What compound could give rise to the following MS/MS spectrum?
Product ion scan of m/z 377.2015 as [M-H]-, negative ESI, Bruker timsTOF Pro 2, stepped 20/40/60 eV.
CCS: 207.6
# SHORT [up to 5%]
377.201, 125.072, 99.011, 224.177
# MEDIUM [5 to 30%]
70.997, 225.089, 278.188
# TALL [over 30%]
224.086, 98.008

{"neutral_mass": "378.2089", "fragments": "278.188 C15H24N3O2-; 224.086 C10H14N3OS-; 98.008 C4H4NS-", "formula": "C19H30N4O2S", "rdbe": "7", "smiles": "Cc1ncsc1C(=O)NC1CCN(C(=O)NC2CCCCCCC2)CC1"}
